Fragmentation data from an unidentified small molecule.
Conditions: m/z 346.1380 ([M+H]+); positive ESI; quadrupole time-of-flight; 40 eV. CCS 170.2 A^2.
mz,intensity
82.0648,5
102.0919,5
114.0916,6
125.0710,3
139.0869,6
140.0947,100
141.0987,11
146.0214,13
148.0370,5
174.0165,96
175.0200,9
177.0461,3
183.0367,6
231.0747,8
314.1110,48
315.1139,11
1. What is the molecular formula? C15H18F3N3O3
2. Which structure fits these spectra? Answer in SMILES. COCCN1CCCN(C(=O)c2ccncc2C(F)(F)F)CC1=O
